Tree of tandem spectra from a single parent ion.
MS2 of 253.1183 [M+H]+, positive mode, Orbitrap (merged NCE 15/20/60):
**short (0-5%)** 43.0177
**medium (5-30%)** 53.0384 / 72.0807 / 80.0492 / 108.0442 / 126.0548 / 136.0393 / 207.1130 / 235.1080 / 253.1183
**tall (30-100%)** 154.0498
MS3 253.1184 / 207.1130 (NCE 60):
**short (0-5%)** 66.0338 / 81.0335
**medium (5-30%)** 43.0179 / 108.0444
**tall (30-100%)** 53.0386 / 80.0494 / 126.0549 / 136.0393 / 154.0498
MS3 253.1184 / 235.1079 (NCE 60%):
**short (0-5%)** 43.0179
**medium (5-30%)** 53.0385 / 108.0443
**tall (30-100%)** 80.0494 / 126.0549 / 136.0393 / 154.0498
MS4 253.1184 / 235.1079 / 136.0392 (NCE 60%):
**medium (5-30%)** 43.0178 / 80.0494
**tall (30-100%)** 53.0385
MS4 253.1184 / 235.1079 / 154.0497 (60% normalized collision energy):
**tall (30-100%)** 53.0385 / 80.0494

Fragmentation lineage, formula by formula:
C12H17N2O4+, minus CH2O2 gives C11H15N2O2+
C12H17N2O4+, minus H2O gives C12H15N2O3+, minus C5H9NO gives C7H6NO2+
FORMULA: C12H16N2O4
SMILES: CCCN(CC(=O)O)C(=O)c1ccc(C)[nH]c1=O
